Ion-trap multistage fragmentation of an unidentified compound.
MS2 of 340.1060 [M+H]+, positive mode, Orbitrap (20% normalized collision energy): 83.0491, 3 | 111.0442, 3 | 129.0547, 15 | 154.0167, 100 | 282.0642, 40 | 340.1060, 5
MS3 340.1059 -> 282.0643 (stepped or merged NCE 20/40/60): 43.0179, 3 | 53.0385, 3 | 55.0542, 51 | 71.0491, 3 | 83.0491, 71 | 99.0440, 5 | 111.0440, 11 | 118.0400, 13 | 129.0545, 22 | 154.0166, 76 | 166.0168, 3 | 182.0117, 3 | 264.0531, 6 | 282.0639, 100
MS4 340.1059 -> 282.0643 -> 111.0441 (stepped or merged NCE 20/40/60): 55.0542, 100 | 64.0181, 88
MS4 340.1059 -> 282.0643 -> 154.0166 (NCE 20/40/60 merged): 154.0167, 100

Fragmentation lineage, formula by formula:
C15H19ClN3O4+ -(C3H6O)-> C12H13ClN3O3+ -(C6H6ClN3O)-> C6H7O2+
C15H19ClN3O4+ -(C3H6O)-> C12H13ClN3O3+ -(C6H8O3)-> C6H5ClN3+
Formula: C15H18ClN3O4
Smiles: CC1(C)OC2C(n3ccc4c(Cl)ncnc43)OC(CO)C2(C)O1
